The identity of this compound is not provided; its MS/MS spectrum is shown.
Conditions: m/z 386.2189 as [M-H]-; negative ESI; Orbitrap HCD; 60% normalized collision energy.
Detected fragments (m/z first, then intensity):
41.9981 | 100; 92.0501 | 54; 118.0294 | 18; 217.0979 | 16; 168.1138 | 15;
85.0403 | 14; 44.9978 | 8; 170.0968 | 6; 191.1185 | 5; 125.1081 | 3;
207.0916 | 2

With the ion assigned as [M-H]-, the free molecule has mass 386.2189 + 1.0073 = 387.2262.
Only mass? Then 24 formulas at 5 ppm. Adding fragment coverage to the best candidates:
C15H30ClN9O 0.0 ppm, 93%
C14H30N9O2P +0.4 ppm, 99%
C20H29N5O3 -2.2 ppm, 100%
C18H28F3N5O +4.1 ppm, 89%
C20H34FNO3S +4.7 ppm, 75%
Result: C20H29N5O3 explains the most MS/MS signal at -2.2 ppm, RDBE 9.
Major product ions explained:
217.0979 C12H13N2O2-, loss of C8H15N3O
191.1185 C11H15N2O-, loss of C9H13N3O2
168.1138 C8H14N3O-, loss of C12H14N2O2
118.0294 C7H4NO-, loss of C13H24N4O2
92.0501 C6H6N-, loss of C14H22N4O3
85.0403 C3H5N2O-, loss of C17H23N3O2
41.9981 CNO-, loss of C19H28N4O2; cyanate
Which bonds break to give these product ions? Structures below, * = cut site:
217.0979 *C(=O)Nc1cccc(C(=O)NC(C)(C)C)c1
191.1185 *Nc1cccc(C(=O)NC(C)(C)C)c1
168.1138 *N1CCC(N2CCNC2=O)CC1
92.0501 *Nc1cccc(*)c1
With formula C20H29N5O3, the structure that explains the spectrum is N1CCN(C2CCN(C(=O)Nc3cccc(C(=O)NC(C)(C)C)c3)CC2)C1=O.
